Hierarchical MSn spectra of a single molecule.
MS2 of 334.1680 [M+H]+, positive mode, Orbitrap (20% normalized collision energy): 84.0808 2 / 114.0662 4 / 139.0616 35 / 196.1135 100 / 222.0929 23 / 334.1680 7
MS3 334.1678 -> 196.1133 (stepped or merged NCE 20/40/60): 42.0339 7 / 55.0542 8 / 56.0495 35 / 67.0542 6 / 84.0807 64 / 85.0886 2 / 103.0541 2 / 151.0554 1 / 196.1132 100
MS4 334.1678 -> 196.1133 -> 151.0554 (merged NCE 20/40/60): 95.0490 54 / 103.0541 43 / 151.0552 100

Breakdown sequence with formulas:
C16H21FN5O2+ -(C5H6N4O)-> C11H15FNO+ -(C2H7N)-> C9H8FO+
Top-ranked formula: C16H20FN5O2. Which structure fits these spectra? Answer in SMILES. c1(OCC2CCCN2C(=O)NCc2ncn(C)n2)ccc(F)cc1.
